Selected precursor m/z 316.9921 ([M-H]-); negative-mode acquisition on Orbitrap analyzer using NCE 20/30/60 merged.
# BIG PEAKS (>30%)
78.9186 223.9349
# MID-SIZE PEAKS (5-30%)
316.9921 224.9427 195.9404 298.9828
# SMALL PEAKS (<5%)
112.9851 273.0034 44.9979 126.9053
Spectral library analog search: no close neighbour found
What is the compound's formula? C14H11BrN2O2
Marker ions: 78.9186 = bromide
Identify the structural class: Indoles and derivatives / Indolines
SMILES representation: O=C1Nc2ccc(Br)cc2C1(O)Cc1ccccn1
